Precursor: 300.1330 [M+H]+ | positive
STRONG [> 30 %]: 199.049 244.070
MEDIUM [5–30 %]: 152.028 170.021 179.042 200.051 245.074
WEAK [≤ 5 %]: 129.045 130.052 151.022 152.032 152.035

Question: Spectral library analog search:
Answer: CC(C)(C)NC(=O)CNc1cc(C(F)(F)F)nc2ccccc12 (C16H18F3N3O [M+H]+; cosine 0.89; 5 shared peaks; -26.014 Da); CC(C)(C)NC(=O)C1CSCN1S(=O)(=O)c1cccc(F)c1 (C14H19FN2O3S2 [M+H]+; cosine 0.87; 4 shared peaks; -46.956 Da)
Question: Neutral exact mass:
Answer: 299.1245
Question: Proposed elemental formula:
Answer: C14H16F3N3O
Question: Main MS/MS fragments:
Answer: 244.070 C10H9F3N3O+, 199.049 C9H6F3N2+, 179.042 C9H5F2N2+, 170.021 C8H3F3N+, 130.052 C8H6N2+, 129.045 C8H5N2+
Question: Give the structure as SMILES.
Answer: CC(C)(C)NC(=O)CNc1ccc(C#N)c(C(F)(F)F)c1
Question: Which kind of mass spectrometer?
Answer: Bruker timsTOF Pro 2
Question: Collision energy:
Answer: stepped 20/40/60 eV
Question: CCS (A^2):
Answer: 172.4
